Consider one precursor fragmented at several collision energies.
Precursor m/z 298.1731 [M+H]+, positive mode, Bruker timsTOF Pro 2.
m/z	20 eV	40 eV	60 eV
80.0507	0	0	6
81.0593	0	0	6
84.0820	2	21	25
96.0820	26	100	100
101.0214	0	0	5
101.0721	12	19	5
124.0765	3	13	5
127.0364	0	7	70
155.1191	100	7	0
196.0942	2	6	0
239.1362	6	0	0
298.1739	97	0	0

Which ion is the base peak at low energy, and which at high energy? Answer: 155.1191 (C8H15N2O+) and 96.0820 (C6H10N+), respectively.
Formula	C15H21F2N3O
Smiles	CNC(=O)CN1CCC(NCc2cccc(F)c2F)CC1
